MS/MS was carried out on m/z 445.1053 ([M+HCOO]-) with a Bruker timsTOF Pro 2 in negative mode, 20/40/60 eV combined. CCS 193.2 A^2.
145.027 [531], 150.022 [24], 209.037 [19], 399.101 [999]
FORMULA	C18H19F3N2O3S
NEUTRAL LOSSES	CH2O2 (formic acid from the adduct) to 399.101
SMILES	O=S(=O)(c1cccc(NCc2ccccc2C(F)(F)F)c1)N1CCOCC1
NAME	3-(morpholine-4-sulfonyl)-N-{[2-(trifluoromethyl)phenyl]methyl}aniline
